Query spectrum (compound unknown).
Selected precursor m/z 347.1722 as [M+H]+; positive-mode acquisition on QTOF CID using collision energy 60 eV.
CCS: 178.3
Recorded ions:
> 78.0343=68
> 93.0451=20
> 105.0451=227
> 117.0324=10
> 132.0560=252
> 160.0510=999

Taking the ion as [M+H]+, the neutral mass is 347.1722 - 1.0073 = 346.1649 Da.
Elemental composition C17H22N4O4 (+2.4 ppm, RDBE 9), picked from 52 formulas within 10 ppm.
Peak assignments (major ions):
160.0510 C8H6N3O+, loss of C9H17NO3
132.0560 C7H6N3+, loss of C10H17NO4
Which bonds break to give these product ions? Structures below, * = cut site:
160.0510 *C(=O)c1cnn2ccc(C)nc12
132.0560 *c1cnn2ccc(C)nc12
The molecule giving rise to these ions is CCOC1CC(NC(=O)c2cnn3ccc(C)nc23)(C(=O)O)C1(C)C (C17H22N4O4).
